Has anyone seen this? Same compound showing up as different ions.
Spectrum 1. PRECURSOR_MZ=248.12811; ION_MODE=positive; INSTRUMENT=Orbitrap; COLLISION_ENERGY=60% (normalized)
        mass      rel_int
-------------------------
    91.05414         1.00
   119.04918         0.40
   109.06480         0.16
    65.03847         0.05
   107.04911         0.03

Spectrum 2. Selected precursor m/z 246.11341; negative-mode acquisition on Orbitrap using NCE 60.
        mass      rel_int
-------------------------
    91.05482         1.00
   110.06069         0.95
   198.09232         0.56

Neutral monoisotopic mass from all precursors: 247.1208 from 248.12811 as [M+H]+; 247.1207 from 246.11341 as [M-H]-.
MolecularFormula: C14H17NO3
MS2 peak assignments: from the [M-H]- precursor, 198.09232 C13H12NO-, 110.06069 C6H8NO-, 91.05482 C7H7-
SMILES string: Cc1ccccc1C(=O)N1CCCCC1C(=O)O
Identity: 1-(2-METHYLBENZOYL)PIPERIDINE-2-CARBOXYLIC ACID
